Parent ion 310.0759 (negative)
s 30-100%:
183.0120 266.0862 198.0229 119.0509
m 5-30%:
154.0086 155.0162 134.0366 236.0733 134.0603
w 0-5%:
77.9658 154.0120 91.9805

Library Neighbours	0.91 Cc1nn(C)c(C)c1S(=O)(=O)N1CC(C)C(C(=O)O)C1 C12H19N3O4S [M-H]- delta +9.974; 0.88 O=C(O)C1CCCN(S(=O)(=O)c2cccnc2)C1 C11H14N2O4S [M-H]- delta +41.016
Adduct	[M-H]-
Neutral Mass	311.0827
Formula	C14H17NO5S
Neutral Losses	CO2 (carbon dioxide) to 266.0862
Smiles	O=C(O)C1CCCN(S(=O)(=O)c2cccc3c2OCC3)C1
Instrument	Bruker timsTOF Pro 2
Collision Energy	40 eV
Ccs	163.2
